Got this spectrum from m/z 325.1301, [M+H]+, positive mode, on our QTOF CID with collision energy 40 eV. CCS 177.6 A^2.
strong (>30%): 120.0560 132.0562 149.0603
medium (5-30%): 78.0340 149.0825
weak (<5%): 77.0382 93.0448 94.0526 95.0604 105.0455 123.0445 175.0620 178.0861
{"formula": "C17H16N4O3", "smiles": "O=C(Cc1ccc2c(c1)OCCO2)NCc1nnc2ccccn12"}
